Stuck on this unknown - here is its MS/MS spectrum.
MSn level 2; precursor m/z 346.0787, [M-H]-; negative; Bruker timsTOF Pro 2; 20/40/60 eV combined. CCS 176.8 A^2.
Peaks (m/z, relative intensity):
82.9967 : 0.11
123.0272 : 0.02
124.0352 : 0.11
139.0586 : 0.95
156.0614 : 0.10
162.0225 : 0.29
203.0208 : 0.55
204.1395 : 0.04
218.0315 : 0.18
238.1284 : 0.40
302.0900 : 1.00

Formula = C14H21NO5S2
Smiles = CC(C)(C)c1sc(C(=O)O)cc1S(=O)(=O)N1CCCC1CO
